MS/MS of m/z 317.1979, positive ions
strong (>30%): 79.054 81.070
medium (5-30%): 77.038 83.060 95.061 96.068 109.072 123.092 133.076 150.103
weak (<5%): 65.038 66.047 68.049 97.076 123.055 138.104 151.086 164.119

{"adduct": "[M+H]+", "formula": "C17H24N4O2", "fragments": "150.103 C8H12N3+, 83.060 C4H7N2+, 81.070 C6H9+, 79.054 C6H7+, 77.038 C6H5+", "smiles": "CC(C(=O)NC1CCC(=O)N(C)C1c1nccn1C)=C1CCC1", "instrument": "Bruker timsTOF Pro 2", "collision_energy": "60 eV", "ccs": "178.9"}
